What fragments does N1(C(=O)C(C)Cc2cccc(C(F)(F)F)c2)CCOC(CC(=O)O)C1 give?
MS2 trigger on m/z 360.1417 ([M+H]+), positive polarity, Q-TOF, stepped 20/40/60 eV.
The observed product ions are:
86.061,5(C4H8NO+) 109.046,7 128.072,22(C6H10NO2+) 146.082,18(C6H12NO3+) 159.043,100(C8H6F3+) 187.074,22(C10H10F3+) 360.142,18(C17H21F3NO4+)
CCS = 174.8
